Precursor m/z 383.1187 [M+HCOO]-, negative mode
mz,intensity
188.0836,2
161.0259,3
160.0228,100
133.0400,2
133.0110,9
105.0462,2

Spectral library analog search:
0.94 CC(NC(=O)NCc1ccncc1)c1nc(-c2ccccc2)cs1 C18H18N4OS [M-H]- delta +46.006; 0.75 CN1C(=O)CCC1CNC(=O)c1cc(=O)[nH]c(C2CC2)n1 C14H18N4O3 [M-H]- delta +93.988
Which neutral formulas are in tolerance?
C18H18N4OS (+1.1 ppm), C10H22F4N4S2 (-5.0 ppm), C14H24ClFN2O2S (-7.7 ppm); 71 CHNOPSFCl formulas within 10 ppm
Top-ranked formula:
C18H18N4OS
Fragmentation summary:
160.0228 C9H6NS-
To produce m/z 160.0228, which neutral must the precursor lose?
C10H13N3O3
What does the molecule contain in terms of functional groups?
urea; benzene ring; pyridine; thiazole
Candidate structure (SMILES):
c1ccccc1-c1csc(C(C)NC(=O)NCc2cccnc2)n1
Instrument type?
Bruker timsTOF Pro 2
Collision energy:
40 eV
Collision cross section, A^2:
199.9
